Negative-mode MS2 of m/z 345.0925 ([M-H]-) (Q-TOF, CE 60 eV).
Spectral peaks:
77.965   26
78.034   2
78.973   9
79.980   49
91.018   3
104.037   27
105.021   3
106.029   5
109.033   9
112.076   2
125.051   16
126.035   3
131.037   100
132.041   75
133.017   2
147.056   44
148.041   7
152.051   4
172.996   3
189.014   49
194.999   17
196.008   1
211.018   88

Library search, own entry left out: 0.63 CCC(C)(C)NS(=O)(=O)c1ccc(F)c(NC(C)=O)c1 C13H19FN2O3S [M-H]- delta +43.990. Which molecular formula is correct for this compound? C14H19FN2O5S. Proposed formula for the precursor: C14H18FN2O5S-. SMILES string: CC(=O)Nc1cc(S(=O)(=O)NC(C)(C)CCC(=O)O)ccc1F. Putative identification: 4-(3-acetamido-4-fluorobenzenesulfonamido)-4-methylpentanoic acid.
